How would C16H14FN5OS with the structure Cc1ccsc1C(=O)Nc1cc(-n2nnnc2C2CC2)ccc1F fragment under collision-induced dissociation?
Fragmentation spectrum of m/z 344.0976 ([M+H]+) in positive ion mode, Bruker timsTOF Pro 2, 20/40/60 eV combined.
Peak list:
mz,intensity,formula
97.0109,9,C5H5S+
125.0059,100,C6H5OS+
127.0024,6,
190.0779,6,
218.0732,3,
301.0807,10,
344.0982,10,C16H15FN5OS+
